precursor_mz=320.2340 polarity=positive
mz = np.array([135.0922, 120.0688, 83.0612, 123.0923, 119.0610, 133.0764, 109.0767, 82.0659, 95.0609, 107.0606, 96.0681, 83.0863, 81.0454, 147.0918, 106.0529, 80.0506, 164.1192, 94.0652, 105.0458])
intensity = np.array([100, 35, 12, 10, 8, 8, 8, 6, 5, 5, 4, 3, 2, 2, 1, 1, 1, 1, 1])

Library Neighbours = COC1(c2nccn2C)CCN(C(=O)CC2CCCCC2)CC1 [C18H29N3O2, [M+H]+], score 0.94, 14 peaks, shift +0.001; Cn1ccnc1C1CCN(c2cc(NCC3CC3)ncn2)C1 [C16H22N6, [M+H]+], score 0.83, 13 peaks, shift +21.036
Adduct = [M+H]+
Formula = C18H29N3O2
Fragments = 135.0922 C8H11N2+, 123.0923 C7H11N2+, 120.0688 C7H8N2+, 119.0610 C7H7N2+, 83.0612 C4H7N2+
Rdbe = 6
Smiles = COC1(c2nccn2C)CCN(C(=O)CC(C)(C)C2CC2)CC1
Name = 3-cyclopropyl-1-[4-methoxy-4-(1-methyl-1H-imidazol-2-yl)piperidin-1-yl]-3-methylbutan-1-one
Instrument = Bruker timsTOF Pro 2
Collision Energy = 60 eV
Ccs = 175.9
